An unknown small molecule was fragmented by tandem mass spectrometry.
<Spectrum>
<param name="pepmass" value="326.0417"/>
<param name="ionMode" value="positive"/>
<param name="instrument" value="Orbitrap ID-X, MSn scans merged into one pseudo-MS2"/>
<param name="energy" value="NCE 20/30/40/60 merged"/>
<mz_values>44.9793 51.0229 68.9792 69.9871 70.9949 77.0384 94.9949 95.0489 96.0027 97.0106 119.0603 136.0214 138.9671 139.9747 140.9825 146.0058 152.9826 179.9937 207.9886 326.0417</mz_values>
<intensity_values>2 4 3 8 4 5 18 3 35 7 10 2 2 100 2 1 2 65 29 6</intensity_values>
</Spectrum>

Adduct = [M+H]+
Formula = C16H11N3OS2
Smiles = c1ccc(-c2noc(Cc3nc(-c4cccs4)cs3)n2)cc1
